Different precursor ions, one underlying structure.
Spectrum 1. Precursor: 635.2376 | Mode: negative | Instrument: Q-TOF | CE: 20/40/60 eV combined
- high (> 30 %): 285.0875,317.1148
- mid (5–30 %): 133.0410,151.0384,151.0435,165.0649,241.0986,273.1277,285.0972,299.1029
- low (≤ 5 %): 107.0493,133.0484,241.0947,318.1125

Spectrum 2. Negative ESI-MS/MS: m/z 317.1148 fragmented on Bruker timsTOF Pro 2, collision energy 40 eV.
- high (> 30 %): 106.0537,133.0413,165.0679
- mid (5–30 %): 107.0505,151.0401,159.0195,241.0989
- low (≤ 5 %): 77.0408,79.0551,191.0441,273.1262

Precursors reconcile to 318.1224 from 635.2376 as [2M-H]-, 318.1221 from 317.1148 as [M-H]-.
Give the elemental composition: C16H18N2O5. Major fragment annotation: from the [M-H]- precursor, 241.0989 C14H13N2O2-, 165.0679 C8H9N2O2-, 133.0413 C7H5N2O-, 107.0505 C7H7O-, 106.0537 C6H6N2-. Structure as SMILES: COC(=O)Nc1cccc(NC(=O)C2CC=CCC2C(=O)O)c1. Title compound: 6-({3-[(methoxycarbonyl)amino]phenyl}carbamoyl)cyclohex-3-ene-1-carboxylic acid.
